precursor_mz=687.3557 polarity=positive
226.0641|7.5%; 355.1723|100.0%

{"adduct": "[2M+Na]+", "formula": "C15H23F3N4O", "precursor_ion": "C30H46F6N8NaO2+", "smiles": "CN(CCn1cccn1)C(=O)NC1CCCCC1CC(F)(F)F", "name": "3-methyl-3-[2-(1H-pyrazol-1-yl)ethyl]-1-[(1S,2S)-2-(2,2,2-trifluoroethyl)cyclohexyl]urea", "instrument": "Bruker timsTOF Pro 2", "collision_energy": "60 eV", "ccs": "245.2"}
